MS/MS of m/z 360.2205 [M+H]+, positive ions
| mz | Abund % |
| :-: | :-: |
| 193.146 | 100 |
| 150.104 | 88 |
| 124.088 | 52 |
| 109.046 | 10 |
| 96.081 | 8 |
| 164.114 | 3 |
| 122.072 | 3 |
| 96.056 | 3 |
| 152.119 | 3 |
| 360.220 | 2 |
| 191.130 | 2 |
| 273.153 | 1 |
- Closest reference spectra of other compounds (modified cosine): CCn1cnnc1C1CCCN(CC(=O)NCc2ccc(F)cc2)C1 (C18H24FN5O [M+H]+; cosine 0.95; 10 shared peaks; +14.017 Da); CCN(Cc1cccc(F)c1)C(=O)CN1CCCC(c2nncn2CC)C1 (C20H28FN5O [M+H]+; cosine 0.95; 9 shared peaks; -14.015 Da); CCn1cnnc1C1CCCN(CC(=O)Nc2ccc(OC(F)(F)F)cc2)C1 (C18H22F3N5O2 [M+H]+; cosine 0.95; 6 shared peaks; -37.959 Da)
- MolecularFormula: C19H26FN5O
- Label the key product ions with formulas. 109.046 C7H6F+; 96.081 C6H10N+
- Can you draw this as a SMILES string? c1(CN(C)C(=O)CN2CCCC(c3nncn3CC)C2)ccc(F)cc1
- Instrument: Bruker timsTOF Pro 2
- Energy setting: 40 eV
- CCS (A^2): 189.8
